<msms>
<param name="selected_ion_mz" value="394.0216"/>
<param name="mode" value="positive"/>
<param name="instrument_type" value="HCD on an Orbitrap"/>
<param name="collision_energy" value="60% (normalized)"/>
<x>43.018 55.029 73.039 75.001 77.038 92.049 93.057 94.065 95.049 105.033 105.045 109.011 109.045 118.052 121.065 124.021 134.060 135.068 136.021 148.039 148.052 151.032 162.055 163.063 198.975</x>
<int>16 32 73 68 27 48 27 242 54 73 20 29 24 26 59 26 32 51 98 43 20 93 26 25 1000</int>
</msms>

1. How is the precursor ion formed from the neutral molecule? [M+H]+
2. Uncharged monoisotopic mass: 393.0147
3. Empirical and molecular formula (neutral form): C16H16BrN3O2S
4. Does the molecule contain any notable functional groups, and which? amide, methoxy, aniline nitrogen, benzene ring, aryl bromide
5. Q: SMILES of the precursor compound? COc1ccc(CC(=O)NNC(=S)Nc2ccccc2)cc1Br
6. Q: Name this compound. 1-[[2-(3-bromo-4-methoxyphenyl)acetyl]amino]-3-phenylthiourea
